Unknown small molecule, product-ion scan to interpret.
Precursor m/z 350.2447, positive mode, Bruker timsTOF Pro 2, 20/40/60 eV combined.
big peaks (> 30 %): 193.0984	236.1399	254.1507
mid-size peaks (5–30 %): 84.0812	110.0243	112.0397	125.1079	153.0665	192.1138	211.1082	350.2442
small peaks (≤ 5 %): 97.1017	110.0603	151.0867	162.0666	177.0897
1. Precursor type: [M+H]+
2. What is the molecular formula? C19H31N3O3
3. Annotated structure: Cc1nc(C(C)(C)C)[nH]c(=O)c1C(=O)NCCOC1CCCCC1C
